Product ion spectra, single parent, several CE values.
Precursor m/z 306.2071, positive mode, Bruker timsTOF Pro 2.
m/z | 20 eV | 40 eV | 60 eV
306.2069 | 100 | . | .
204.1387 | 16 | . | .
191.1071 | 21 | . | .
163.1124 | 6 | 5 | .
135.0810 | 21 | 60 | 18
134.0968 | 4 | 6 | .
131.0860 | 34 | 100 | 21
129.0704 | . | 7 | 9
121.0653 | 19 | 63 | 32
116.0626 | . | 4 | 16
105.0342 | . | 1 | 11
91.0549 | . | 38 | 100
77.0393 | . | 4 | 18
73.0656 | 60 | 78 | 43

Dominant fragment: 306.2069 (C18H28NO3+) at low energy, 91.0549 (C7H7+) at high energy.
1. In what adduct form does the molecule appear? [M+H]+
2. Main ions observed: 204.1387 C13H18NO+, 191.1071 C12H15O2+, 131.0860 C10H11+, 116.0626 C9H8+, 91.0549 C7H7+, 77.0393 C6H5+, 73.0656 C4H9O+
3. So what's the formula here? C18H27NO3
4. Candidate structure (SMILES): COC(=O)C(C)(C)C(NC(C)C1CCOC1)c1ccccc1
5. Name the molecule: methyl 2,2-dimethyl-3-{[1-(oxolan-3-yl)ethyl]amino}-3-phenylpropanoate
